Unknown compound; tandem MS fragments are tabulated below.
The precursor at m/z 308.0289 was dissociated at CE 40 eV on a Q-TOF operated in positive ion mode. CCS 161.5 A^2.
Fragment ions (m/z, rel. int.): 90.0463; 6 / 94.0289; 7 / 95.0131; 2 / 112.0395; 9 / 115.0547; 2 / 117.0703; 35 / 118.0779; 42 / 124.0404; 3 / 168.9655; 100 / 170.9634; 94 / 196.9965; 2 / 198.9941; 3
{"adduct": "[M+H-NH3]+", "neutral_mass": "324.0473", "precursor_ion": "C14H15BrNO2+", "fragments": "168.9655 C7H6Br+, 118.0779 C9H10+, 117.0703 C9H9+, 112.0395 C5H6NO2+, 94.0289 C5H4NO+", "formula": "C14H17BrN2O2", "rdbe": "7", "groups": "amide, benzene ring, aryl bromide", "smiles": "CC(CNC(=O)C1CC1C(N)=O)c1ccc(Br)cc1", "name": "rac-(1R,2S)-N1-[2-(4-bromophenyl)propyl]cyclopropane-1,2-dicarboxamide"}
